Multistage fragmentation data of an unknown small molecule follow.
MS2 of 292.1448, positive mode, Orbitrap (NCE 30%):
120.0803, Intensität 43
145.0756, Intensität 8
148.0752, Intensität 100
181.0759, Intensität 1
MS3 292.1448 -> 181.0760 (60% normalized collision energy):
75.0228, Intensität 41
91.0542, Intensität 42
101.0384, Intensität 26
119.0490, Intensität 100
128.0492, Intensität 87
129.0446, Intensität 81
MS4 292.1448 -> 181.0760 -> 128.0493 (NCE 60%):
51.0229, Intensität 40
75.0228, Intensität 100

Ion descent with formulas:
C18H18N3O+ -(C6H9NO)-> C12H9N2+ -(C3H3N)-> C9H6N+
Adduct	[M+H]+
Formula	C18H17N3O
Smiles	O=C(CCCc1ccccn1)Nc1cnc2ccccc2c1
